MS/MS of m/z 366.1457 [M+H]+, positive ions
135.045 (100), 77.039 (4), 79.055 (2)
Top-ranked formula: C20H19N3O4. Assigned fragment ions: 135.045 C8H7O2+; 77.039 C6H5+. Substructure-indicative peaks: 135.045 = methylenedioxybenzyl or methoxybenzoyl; 77.039 = phenyl. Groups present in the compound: amide; benzene ring. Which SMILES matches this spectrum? O=C(CCCc1nc(-c2ccccc2)no1)NCc1ccc2c(c1)OCO2. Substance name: N-[(1,3-dioxaindan-5-yl)methyl]-4-(3-phenyl-1,2,4-oxadiazol-5-yl)butanamide. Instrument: Bruker timsTOF Pro 2. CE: 40 eV. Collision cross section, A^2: 190.1.
